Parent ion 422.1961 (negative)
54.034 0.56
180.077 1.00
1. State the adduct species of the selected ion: [M+Cl]-
2. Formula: C20H29N5O3
3. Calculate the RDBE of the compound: 9
4. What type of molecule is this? Diazinanes / Piperazines
5. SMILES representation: COc1ccccc1N1CCN(CCCNc2cc(=O)n(C)c(=O)n2C)CC1
6. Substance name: urapidil
7. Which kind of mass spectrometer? Orbitrap ID-X
8. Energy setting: NCE 60
